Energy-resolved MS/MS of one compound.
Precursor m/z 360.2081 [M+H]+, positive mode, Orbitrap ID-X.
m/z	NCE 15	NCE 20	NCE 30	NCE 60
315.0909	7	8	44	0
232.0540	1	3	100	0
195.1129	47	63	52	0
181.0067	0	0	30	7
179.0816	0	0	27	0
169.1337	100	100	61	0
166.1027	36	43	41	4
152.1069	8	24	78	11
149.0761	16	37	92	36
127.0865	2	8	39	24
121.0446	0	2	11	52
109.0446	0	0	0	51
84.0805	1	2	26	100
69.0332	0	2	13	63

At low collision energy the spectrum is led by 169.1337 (C9H17N2O+); at high energy, 84.0805 (C5H10N+) takes over.
Assigned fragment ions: 195.1129 C10H15N2O2+; 179.0816 C9H11N2O2+; 169.1337 C9H17N2O+; 166.1027 C10H13FN+; 152.1069 C9H14NO+; 149.0761 C10H10F+; 127.0865 C6H11N2O+; 121.0446 C8H6F+
Proposed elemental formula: C20H26FN3O2
Annotation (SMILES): O=C(NCC1(c2ccc(F)cc2)CC1)NC1CCN(C(=O)C2CC2)CC1
